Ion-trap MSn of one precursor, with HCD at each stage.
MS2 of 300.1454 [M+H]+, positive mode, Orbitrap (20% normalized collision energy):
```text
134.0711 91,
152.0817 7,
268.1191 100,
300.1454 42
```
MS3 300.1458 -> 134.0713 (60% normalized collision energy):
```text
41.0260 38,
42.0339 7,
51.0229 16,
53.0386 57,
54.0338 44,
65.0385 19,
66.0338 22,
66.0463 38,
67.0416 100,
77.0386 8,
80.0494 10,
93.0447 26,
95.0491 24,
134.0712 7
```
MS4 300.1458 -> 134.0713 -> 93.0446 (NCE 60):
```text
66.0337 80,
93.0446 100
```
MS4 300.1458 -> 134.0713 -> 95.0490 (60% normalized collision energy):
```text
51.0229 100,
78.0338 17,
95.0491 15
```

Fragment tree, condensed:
C15H18N5O2+ -(C8H10N2O2)-> C7H8N3+ -(C2H3N)-> C5H5N2+
Q: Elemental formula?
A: C15H17N5O2
Q: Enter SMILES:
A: COCc1nc2n(n1)CC(Nc1nc3ccccc3o1)CC2
